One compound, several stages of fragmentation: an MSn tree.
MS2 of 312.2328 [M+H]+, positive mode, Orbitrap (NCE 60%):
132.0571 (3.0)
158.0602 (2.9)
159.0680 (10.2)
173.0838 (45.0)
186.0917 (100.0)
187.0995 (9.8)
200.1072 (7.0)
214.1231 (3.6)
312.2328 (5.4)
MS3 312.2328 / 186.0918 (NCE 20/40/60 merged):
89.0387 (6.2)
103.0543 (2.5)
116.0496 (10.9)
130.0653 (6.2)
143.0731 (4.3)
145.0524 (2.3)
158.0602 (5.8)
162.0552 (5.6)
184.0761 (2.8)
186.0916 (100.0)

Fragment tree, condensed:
C21H30NO+, minus C9H18 gives C12H12NO+
FORMULA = C21H29NO
SMILES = O=c1cc(CCCCCC=CCCCC)n(C)c2ccccc12
NAME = (Z)-1-Methyl-2-(undec-6-enyl)quinolin-4(1H)-one
